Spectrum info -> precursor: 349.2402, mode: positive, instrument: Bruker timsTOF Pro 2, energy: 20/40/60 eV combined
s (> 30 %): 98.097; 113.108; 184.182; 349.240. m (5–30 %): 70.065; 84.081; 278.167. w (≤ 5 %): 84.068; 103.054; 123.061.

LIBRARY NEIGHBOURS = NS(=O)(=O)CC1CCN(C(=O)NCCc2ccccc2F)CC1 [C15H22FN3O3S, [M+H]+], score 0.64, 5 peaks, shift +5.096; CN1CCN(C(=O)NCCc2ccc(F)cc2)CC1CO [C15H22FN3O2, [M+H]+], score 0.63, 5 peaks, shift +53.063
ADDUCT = [M+H]+
CANDIDATE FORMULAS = C19H29FN4O (+1.1 ppm), C18H33FO5 (+4.9 ppm), C14H32N6O2S (+6.3 ppm); 19 CHNOPSFCl formulas within 10 ppm
FORMULA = C19H29FN4O
PRECURSOR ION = C19H30FN4O+
FRAGMENTS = 278.167 C15H21FN3O+; 184.182 C10H22N3+; 123.061 C8H8F+; 113.108 C6H13N2+; 98.097 C6H12N+; 84.081 C5H10N+; 84.068 C4H8N2+; 70.065 C4H8N+
SMILES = C(Cc1ccc(F)cc1)NC(=O)N1CCN(CCN2CCCC2)CC1
